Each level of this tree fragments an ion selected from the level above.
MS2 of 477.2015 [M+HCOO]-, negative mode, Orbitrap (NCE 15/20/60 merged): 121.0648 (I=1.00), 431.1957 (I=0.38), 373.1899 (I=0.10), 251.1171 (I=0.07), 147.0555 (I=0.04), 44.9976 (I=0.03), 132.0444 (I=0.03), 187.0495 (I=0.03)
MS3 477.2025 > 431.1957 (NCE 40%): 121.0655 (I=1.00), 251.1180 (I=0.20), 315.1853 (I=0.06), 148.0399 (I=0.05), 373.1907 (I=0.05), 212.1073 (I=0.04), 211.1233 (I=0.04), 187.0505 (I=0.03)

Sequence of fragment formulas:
C27H29N2O6- -(CH2O2)-> C26H27N2O4-
1. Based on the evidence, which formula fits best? C26H28N2O4
2. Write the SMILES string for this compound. Cc1cccc(C)c1OCC(=O)Nc1cccc(NC(=O)COc2c(C)cccc2C)c1
